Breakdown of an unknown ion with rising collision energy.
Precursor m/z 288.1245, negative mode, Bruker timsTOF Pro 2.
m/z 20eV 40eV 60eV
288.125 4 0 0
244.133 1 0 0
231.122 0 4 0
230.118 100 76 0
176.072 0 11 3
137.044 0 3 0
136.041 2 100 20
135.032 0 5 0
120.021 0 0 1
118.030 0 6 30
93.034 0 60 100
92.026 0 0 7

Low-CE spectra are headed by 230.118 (C14H16NO2-); high-CE spectra are headed by 93.034 (C6H5O-).
In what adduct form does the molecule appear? [M-H]-. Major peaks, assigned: 230.118 C14H16NO2-; 176.072 C10H10NO2-; 136.041 C7H6NO2-; 118.030 C7H4NO-; 93.034 C6H5O-. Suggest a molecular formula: C16H19NO4. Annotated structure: CC1(NC(=O)c2ccc(OCC(=O)O)cc2)CC=CCC1.
